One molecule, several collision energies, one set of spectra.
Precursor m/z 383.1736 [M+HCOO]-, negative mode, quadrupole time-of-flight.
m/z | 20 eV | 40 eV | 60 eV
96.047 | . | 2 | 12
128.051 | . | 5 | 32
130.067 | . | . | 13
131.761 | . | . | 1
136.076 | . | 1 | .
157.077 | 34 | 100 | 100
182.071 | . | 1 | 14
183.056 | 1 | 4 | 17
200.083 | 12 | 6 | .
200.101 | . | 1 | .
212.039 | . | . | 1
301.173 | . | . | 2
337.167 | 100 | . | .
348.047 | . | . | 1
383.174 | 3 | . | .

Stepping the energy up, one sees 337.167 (C19H21N4O2-) lose its lead to 157.077 (C10H9N2-).
Can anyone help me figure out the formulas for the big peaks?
337.167 C19H21N4O2-; 200.083 C11H10N3O-; 183.056 C11H7N2O-; 182.071 C11H8N3-; 157.077 C10H9N2-; 130.067 C9H8N-; 128.051 C9H6N-; 96.047 C5H6NO-
Suggest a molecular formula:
C19H22N4O2
Resolved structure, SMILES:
CCC(NC(=O)NCc1ccc2ncccc2c1)c1c(C)noc1C
